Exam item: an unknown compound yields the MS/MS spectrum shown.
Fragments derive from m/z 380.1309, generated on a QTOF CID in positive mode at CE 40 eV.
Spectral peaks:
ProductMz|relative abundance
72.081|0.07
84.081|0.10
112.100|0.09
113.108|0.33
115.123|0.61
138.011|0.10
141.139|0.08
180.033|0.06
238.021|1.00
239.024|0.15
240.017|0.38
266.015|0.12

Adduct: [M+H]+
Which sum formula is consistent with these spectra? C17H22ClN5OS
Any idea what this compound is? 2-{[5-(4-chlorophenyl)-4H-1,2,4-triazol-3-yl]sulfanyl}-1-(4-ethylpiperazin-1-yl)propan-1-one
Best-matching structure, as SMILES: CCN1CCN(C(=O)C(C)Sc2nnc(-c3ccc(Cl)cc3)[nH]2)CC1
